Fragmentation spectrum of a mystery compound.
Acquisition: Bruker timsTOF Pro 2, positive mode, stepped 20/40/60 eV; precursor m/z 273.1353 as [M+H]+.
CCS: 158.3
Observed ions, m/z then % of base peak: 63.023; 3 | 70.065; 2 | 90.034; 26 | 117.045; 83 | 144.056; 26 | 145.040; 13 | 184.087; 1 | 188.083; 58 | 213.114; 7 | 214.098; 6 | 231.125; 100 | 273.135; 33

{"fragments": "231.125 C12H15N4O+; 214.098 C12H12N3O+; 213.114 C12H13N4+; 188.083 C10H10N3O+; 145.040 C8H5N2O+; 144.056 C8H6N3+; 117.045 C7H5N2+; 90.034 C6H4N+", "formula": "C14H16N4O2", "smiles": "N#Cc1ccc(C(=O)N2CCN(C(C)=O)CC2)nc1C"}
